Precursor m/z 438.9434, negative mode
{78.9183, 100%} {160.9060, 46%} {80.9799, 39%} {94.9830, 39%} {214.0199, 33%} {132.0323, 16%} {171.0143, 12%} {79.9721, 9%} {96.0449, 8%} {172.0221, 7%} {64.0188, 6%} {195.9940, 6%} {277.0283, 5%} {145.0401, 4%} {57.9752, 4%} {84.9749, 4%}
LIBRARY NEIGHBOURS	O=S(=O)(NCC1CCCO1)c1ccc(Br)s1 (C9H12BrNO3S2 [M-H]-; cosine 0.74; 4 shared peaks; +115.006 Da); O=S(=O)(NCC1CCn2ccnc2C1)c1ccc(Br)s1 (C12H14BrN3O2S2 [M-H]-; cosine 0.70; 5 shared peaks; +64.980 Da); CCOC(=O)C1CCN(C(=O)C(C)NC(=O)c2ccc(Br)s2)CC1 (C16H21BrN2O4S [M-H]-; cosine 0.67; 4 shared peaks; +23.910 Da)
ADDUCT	[M-H]-
FORMULA	C16H13BrN2O4S2
DIAGNOSTIC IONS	78.9183 = bromide
SMILES	O=C(NCc1ccco1)c1ccccc1NS(=O)(=O)c1ccc(Br)s1
INSTRUMENT	Orbitrap ID-X
COLLISION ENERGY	NCE 60
